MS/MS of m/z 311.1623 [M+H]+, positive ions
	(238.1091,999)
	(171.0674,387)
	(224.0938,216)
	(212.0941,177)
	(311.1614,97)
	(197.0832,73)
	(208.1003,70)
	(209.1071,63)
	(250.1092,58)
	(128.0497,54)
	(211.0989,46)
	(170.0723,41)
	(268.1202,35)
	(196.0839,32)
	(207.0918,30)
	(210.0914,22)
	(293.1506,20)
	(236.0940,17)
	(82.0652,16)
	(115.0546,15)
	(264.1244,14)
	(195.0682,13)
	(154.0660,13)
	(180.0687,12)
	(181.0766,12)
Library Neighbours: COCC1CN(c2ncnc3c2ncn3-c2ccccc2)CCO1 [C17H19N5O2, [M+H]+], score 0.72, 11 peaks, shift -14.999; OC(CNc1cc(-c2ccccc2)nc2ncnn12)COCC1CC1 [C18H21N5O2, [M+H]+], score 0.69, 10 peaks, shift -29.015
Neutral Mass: 310.1542
Formula: C16H18N6O
Precursor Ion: C16H19N6O+
Fragments: 238.1091 C13H12N5+; 224.0938 C12H10N5+; 212.0941 C11H10N5+
Groups: alcohol; secondary amine; benzene ring; piperazine; pyrimidine
Smiles: OCC1CN(c2cc(-c3ccccc3)nc3ncnn23)CCN1
Instrument: Bruker timsTOF Pro 2
Collision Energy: 40 eV
Ccs: 177.8
